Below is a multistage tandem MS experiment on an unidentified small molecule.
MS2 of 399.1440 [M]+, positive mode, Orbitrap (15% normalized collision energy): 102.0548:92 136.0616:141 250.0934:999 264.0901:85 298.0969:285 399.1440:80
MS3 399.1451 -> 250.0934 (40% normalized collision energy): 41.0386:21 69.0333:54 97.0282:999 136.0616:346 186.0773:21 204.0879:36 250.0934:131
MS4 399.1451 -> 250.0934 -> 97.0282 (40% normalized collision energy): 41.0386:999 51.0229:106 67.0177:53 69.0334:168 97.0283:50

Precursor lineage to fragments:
C15H23N6O5S+ -(C5H11NO2S)-> C10H12N5O3+ -(C5H7N5O)-> C5H5O2+
Formula: C15H23N6O5S+
Smiles: C[S+](CCC(N)C(=O)O)CC1OC(n2cnc3c(N)ncnc32)C(O)C1O
Name: S-adenosyl-L-methionine
Reported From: Homo sapiens, Arabidopsis thaliana
